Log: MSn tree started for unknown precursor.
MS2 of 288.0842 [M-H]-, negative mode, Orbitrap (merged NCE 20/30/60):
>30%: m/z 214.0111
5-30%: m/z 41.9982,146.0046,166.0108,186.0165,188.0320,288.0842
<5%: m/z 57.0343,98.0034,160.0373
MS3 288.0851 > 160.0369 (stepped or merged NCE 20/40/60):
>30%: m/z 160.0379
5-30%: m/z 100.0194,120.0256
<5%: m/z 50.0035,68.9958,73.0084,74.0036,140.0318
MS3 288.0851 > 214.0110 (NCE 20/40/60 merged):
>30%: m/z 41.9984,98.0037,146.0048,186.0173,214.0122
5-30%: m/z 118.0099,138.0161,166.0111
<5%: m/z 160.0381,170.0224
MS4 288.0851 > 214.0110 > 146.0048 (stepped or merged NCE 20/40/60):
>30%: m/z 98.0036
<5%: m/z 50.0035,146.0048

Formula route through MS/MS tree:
C13H13F3NO3- -(C6H8O3)-> C7H5F3N-
What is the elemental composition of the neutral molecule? C13H14F3NO3. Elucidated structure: CC(C)(C)OC(=O)Nc1cc(C=O)cc(C(F)(F)F)c1.
